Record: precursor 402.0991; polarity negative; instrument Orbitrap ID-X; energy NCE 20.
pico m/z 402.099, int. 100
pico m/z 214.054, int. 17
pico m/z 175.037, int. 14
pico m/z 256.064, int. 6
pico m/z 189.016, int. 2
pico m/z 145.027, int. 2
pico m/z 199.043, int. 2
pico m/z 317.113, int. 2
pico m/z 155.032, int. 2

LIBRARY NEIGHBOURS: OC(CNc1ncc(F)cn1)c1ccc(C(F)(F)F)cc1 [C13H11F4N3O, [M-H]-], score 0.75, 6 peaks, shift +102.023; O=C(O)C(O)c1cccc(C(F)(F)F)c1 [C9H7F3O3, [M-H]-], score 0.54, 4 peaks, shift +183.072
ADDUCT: [M-H]-
FORMULA: C18H20F3NO4S
FRAGMENTS: 256.064 C11H14NO4S-; 214.054 C9H12NO3S-; 175.037 C8H6F3O-
SMILES: CCOc1ccc(S(=O)(=O)NCC(O)c2ccc(C(F)(F)F)cc2)cc1C
